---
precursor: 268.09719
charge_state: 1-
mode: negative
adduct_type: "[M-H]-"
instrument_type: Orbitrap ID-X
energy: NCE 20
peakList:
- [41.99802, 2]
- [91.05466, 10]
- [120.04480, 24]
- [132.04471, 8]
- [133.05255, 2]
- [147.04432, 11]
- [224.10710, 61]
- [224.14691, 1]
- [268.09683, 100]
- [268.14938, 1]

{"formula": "C16H15NO3", "smiles": "O=C(NC(Cc1ccccc1)C(=O)O)c1ccccc1", "name": "N-Benzoyl-l-phenylalanine"}
